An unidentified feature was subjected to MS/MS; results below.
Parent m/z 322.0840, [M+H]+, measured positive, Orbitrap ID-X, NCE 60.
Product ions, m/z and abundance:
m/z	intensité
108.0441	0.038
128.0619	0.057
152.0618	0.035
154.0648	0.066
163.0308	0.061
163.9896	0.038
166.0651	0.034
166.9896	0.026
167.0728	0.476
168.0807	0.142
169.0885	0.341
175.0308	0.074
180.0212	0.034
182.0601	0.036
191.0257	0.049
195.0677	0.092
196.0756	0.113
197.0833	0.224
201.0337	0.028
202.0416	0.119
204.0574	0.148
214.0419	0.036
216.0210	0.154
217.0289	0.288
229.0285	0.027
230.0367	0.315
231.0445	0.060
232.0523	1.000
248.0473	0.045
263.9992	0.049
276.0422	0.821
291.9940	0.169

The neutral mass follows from [M+H]+ as 322.0840 - 1.0073 = 321.0767 Da.
Elemental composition C16H16ClNO4 (-0.2 ppm, RDBE 9), picked from 34 formulas within 5 ppm.
Here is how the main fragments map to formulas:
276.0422 C14H11ClNO3+, loss of ethanol (C2H6O)
232.0523 C13H11ClNO+, loss of C3H6O3
230.0367 C13H9ClNO+, loss of C3H8O3
169.0885 C12H11N+, loss of C4H6ClO4
167.0728 C12H9N+, loss of C4H8ClO4
Here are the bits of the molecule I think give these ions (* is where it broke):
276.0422 *C(=O)c1cc(-c2cc(Cl)ccc2C(=O)O)n(C)c1C
Confirmed: CCOC(=O)c1cc(-c2cc(Cl)ccc2C(=O)O)n(C)c1C (C16H16ClNO4).
